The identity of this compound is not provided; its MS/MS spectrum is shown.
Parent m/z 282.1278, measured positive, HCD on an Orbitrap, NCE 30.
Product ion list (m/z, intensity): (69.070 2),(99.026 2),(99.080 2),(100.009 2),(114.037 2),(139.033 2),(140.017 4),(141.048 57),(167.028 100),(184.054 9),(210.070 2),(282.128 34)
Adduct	[M+H]+
Formula	C13H19N3O2S
Groups	amide, aniline nitrogen, thiazole
Smiles	CC(NC(=O)c1cnc(NC2CC2)s1)C1CCOC1
